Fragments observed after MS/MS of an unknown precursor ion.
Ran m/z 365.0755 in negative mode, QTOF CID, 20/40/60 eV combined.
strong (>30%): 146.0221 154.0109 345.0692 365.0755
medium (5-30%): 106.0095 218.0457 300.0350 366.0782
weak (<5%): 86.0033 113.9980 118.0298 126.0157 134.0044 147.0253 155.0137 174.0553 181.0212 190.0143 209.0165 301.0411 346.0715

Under [M-H]-, neutral M equals 365.0755 + 1.0073 = 366.0828 Da.
Accurate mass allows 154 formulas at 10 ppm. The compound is C17H13F3N2O4 (+0.1 ppm, 11 rings plus double bonds).
Formulas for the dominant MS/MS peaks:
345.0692 C17H11F2N2O4-, loss of hydrogen fluoride (FH)
300.0350 C15H6F2N2O3-, loss of C2H6FO
218.0457 C11H8NO4-, loss of C6H4F3N
174.0553 C10H8NO2-, loss of C7H4F3NO2
154.0109 C7H2F2NO-, loss of C10H10FNO3
146.0221 C6H3F3N-, loss of C11H9NO4
134.0044 C7HFNO-, loss of C10H11F2NO3
106.0095 C6HFN-, loss of C11H11F2NO4
86.0033 C6N-, loss of C11H12F3NO4
Identity: 2-[(2,3-dihydro-1,4-benzodioxin-5-yl)formamido]-N-(2,3,4-trifluorophenyl)acetamide, C17H13F3N2O4, structure O=C(CNC(=O)c1cccc2c1OCCO2)Nc1ccc(F)c(F)c1F.
